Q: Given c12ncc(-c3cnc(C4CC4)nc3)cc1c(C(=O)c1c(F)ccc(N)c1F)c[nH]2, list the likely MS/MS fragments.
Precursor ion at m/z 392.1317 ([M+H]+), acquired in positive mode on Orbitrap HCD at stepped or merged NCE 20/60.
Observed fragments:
- HIGH (over 30%): 156.0254 [C7H4F2NO+]	392.1318 [C21H16F2N5O+]
- MID (5 to 30%): 70.0650	126.0347	146.0411	236.0697 [C13H8N4O+]	236.1058	237.1137 [C14H13N4+]	246.0351	298.0793	364.1010 [C19H12F2N5O+]
- LOW (up to 5%): 105.0696	119.0853	169.0395	235.0981 [C14H11N4+]	263.0928 [C15H11N4O+]
